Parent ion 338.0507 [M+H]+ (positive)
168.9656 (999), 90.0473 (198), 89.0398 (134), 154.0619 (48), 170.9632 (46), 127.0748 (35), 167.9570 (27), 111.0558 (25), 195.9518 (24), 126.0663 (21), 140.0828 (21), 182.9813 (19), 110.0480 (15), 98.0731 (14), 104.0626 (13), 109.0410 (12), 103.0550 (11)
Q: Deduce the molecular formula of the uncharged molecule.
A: C14H16BrN3O2
Q: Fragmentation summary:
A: 168.9656 C7H6Br+, 154.0619 C6H8N3O2+, 90.0473 C7H6+, 89.0398 C7H5+
Q: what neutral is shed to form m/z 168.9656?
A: C7H11N3O2
Q: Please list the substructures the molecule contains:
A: amide; methoxy; benzene ring; pyrazole; aryl bromide
Q: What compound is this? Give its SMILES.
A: COc1c(NC(=O)Cc2ccc(Br)cc2)c(C)nn1C
Q: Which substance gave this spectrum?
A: 2-(4-bromophenyl)-N-(5-methoxy-1,3-dimethyl-1H-pyrazol-4-yl)acetamide
Q: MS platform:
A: Bruker timsTOF Pro 2
Q: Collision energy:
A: 60 eV
Q: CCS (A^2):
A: 172.2
